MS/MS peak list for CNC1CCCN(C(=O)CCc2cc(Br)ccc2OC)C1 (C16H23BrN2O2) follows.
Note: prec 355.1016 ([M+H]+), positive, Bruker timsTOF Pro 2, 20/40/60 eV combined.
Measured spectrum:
355.102  100 <C16H24BrN2O2+>; 84.082  68 <C5H10N+>; 324.060  29 <C15H19BrNO2+>
198.976  26 <C8H8BrO+>; 168.965  18 <C7H6Br+>; 212.992  10 <C9H10BrO+>
